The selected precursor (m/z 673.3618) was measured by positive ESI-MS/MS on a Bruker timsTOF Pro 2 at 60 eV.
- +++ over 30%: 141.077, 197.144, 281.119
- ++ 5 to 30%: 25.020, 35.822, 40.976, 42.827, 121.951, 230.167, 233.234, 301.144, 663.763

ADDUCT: [2M+H]+
FORMULA: C17H22F2N4O
FRAGMENTS: 281.119 C16H14FN4+; 141.077 C5H9N4O+
SMILES: CC(c1cc(F)ccc1F)N(C)C(=O)Nc1cnn(C(C)(C)C)c1
